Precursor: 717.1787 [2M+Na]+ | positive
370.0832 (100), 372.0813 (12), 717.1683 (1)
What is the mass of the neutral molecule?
347.0940
Formula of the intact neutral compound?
C16H17N3O4S
Which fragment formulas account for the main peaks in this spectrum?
370.0832 C16H17N3NaO4S+
Compute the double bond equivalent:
10
Instrument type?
Bruker timsTOF Pro 2
Which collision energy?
20 eV
Collision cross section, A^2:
249.7
